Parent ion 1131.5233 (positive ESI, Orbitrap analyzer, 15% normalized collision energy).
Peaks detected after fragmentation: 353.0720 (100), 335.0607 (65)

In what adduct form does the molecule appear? [M+H]+
Composition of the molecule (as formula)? C54H82O25
Annotation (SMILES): CC1OC(OC2C(OC3C(OC4C(OC5CCC6(C)C(CCC7(C)C6CC=C6C8CC(C)(C(=O)O)CCC8(C)CCC67C)C5(C)C)OC(C(=O)O)C(O)C4O)OC(C(=O)O)C(O)C3O)OC(C(=O)O)C(O)C2O)C(O)C(O)C1O
